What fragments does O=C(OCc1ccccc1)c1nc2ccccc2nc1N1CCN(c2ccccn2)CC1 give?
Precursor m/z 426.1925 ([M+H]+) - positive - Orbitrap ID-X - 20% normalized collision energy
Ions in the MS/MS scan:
	91.054   38
	121.076   16
	147.091   4
	172.087   6
	198.102   3
	211.123   50
	262.134   10
	264.149   4
	290.140   62
	291.148   24
	306.124   10
	318.136   8
	382.202   81
	426.192   100
